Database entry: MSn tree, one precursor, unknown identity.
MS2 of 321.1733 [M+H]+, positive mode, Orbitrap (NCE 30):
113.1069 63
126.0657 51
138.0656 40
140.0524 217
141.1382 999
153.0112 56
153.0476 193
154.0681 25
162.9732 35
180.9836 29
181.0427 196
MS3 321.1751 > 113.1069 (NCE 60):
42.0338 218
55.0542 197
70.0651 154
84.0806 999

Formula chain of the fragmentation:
C16H25N4OS+ -(C10H12N2OS)-> C6H13N2+
Which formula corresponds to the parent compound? C16H24N4OS
Deduced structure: Cc1nsc(NC2CC2)c1C(=O)N1CCC(N2CCCC2)C1
